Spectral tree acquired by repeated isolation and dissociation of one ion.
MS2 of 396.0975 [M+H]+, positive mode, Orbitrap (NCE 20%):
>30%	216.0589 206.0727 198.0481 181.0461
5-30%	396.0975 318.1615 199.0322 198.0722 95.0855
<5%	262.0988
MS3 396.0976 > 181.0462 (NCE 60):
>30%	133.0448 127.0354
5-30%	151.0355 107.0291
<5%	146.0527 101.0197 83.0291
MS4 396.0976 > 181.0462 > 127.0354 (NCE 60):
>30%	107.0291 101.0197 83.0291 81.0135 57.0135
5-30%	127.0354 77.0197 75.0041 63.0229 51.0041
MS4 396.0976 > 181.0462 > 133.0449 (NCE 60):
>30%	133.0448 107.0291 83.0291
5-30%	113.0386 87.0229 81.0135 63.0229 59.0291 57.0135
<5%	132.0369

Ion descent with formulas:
C20H18ClF3NO2+ -(C10H11ClFNO)-> C10H7F2O+ -(C3H2O)-> C7H5F2+
C20H18ClF3NO2+ -(C10H11ClFNO)-> C10H7F2O+ -(CHFO)-> C9H6F+
- Identify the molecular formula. C20H17ClF3NO2
- Structure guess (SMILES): O=C(NC1CCOC1c1ccc(Cl)c(F)c1)C1CC1c1c(F)cccc1F
